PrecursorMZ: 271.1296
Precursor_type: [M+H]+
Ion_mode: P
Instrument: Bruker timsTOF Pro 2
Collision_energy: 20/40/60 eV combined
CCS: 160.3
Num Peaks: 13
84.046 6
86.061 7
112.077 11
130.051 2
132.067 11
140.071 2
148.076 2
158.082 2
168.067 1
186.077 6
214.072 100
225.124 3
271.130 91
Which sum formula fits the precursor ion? C12H19N2O5+
Any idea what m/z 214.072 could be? C9H12NO5+
Which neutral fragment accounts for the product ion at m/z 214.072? C3H7N
Elemental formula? C12H18N2O5
Double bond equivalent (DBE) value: 5
Predicted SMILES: CCN1CC(C(=O)N2CCOC(C(=O)O)C2)CC1=O
Compound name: 4-(1-ethyl-5-oxopyrrolidine-3-carbonyl)morpholine-2-carboxylic acid
